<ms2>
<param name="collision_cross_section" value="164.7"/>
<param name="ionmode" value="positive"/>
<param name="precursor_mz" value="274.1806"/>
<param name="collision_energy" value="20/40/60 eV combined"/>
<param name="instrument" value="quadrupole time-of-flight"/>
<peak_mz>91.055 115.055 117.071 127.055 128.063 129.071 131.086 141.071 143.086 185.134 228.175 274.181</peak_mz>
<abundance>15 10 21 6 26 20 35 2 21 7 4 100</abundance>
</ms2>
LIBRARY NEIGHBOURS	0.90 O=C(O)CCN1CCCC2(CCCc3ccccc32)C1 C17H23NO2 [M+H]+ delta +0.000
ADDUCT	[M+H]+
FORMULA	C17H23NO2
FRAGMENTS	143.086 C11H11+, 131.086 C10H11+, 128.063 C10H8+
DIAGNOSTIC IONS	91.055 = benzyl/tropylium
SMILES	CC(C(=O)O)N1CCCC2(CCCc3ccccc32)C1
